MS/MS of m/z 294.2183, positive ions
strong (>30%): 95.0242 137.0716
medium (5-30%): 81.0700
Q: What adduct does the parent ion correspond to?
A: [M+H]+
Q: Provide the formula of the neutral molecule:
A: C16H27N3O2
Q: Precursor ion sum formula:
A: C16H28N3O2+
Q: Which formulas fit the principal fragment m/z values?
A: 137.0716 C7H9N2O+; 95.0242 C4H3N2O+; 81.0700 C6H9+
Q: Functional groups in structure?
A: amide; alcohol; pyrazole
Q: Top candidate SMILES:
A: CC(C)n1ccc(C(=O)NCC(CO)C2CCCCC2)n1
Q: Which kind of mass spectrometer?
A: Bruker timsTOF Pro 2
Q: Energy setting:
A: 40 eV
Q: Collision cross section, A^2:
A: 176.3
